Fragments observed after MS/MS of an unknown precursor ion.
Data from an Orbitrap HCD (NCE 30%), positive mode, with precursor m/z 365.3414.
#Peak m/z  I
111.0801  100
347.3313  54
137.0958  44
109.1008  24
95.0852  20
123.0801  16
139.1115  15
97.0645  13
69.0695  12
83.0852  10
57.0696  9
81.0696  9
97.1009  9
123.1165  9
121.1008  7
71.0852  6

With [M+H]+ as the ion type, we get M = 365.3414 - 1.0073 = 364.3341.
2 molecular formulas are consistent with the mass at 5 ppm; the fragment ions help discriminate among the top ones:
C24H44O2 0.0 ppm, 100%
C17H41FN6O +4.2 ppm, 4%
Assigned: C24H44O2; ppm error 0.0; rings + double bonds 3.
Reading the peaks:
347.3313 C24H43O+, loss of water (H2O)
137.0958 C9H13O+, loss of C15H32O
111.0801 C7H11O+, loss of C17H34O
109.1008 C8H13+, loss of C16H32O2
95.0852 C7H11+, loss of C17H34O2
Explained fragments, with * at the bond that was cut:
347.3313 *CCCCCCCCCCCCCCCC1=C(C)C(=O)CCC1(C)C
137.0958 *C1=C(C)C(=O)CCC1(C)C
Output: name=tCFA15; formula=C24H44O2; smiles=C(CCCCCCO)CCCCCCCCC1=C(C)C(=O)CCC1(C)C
Assigned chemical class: Fatty Acyls / Fatty alcohols
